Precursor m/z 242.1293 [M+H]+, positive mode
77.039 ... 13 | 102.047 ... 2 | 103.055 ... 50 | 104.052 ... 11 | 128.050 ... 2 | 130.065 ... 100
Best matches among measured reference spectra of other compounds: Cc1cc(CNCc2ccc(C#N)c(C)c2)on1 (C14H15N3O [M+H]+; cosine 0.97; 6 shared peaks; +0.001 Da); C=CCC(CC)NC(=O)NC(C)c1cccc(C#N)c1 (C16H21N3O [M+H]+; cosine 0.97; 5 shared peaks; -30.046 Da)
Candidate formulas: C14H15N3O (+2.1 ppm), C11H16FN3O2 (-2.6 ppm), C8H17F2N3O3 (-7.4 ppm); 10 CHNOPSFCl formulas within 10 ppm
Predicted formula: C14H15N3O
Give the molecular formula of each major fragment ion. 130.065 C9H8N+, 103.055 C8H7+, 77.039 C6H5+
List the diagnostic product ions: 77.039 = phenyl
Can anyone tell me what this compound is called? 2-methyl-4-({[(5-methyl-1,2-oxazol-3-yl)methyl]amino}methyl)benzonitrile
Enter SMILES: Cc1cc(CNCc2ccc(C#N)c(C)c2)no1
MS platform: Bruker timsTOF Pro 2
Collision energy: 40 eV
CCS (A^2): 165.4
